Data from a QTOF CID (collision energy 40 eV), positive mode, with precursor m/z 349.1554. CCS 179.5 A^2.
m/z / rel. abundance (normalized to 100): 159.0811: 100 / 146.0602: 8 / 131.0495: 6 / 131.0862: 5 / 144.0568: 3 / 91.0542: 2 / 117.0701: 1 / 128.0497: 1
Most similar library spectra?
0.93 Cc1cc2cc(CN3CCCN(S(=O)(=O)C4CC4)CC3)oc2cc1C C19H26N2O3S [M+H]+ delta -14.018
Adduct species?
[M+H]+
Composition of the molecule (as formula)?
C21H20N2O3
Interpreted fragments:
159.0811 C11H11O+, 146.0602 C9H8NO+, 131.0495 C9H7O+
Please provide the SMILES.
Cc1c(C(C)NC(=O)C2CC(=O)Nc3ccccc32)oc2ccccc12
